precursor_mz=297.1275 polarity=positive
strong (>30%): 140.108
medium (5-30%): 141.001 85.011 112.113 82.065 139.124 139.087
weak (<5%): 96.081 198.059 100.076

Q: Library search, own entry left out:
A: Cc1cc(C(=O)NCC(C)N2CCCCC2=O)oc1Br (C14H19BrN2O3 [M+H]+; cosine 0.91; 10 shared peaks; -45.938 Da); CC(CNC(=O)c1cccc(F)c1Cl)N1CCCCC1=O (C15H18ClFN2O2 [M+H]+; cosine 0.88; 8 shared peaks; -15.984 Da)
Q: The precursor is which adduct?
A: [M+H]+
Q: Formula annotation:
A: C14H20N2O3S
Q: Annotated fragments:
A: 141.001 C6H5O2S+; 140.108 C8H14NO+; 112.113 C7H14N+; 85.011 C4H5S+; 82.065 C5H8N+
Q: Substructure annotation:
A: amide; lactam; thioether; furan
Q: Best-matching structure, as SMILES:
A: N(CC(C)N1CCCCC1=O)C(=O)c1ccc(SC)o1
Q: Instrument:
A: Bruker timsTOF Pro 2
Q: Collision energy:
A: 40 eV
Q: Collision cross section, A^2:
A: 170.4
